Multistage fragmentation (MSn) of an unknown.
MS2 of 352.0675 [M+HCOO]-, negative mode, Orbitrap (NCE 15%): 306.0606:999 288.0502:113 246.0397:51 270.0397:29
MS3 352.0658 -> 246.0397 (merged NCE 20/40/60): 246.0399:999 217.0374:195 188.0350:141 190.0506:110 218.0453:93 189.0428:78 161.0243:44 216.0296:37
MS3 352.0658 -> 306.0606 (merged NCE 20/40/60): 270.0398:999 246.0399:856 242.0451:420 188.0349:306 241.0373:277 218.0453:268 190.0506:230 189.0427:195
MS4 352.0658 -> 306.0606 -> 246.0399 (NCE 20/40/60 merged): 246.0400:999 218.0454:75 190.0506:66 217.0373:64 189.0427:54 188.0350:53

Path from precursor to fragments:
C15H14NO9- -(C3H6O4)-> C12H8NO5-
C15H14NO9- -(CH2O2)-> C14H12NO7- -(C2H4O2)-> C12H8NO5-
Question: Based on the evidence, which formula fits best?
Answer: C14H13NO7
Question: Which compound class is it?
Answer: Organoheterocyclic compounds > Quinolines and derivatives > Benzoquinolines
Question: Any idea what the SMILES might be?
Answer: O=C1NC2C(=CC(O)C(O)C2O)c2cc3c(c(O)c21)OCO3
Question: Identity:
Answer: Narciclasine
Question: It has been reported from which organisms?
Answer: Hymenocallis littoralis, Lycoris sanguinea and others
